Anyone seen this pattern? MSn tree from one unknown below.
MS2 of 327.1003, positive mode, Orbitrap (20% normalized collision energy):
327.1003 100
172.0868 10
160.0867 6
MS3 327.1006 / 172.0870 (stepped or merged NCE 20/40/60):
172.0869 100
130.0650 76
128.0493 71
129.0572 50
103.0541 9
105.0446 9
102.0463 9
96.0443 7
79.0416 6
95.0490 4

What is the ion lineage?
C17H16ClN4O+, minus C7H6ClNO gives C10H10N3+
{"adduct": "[M+H]+", "formula": "C17H15ClN4O", "smiles": "c1c(Cl)cccc1C(=O)NCc1cc(-c2ccccn2)nn1C"}
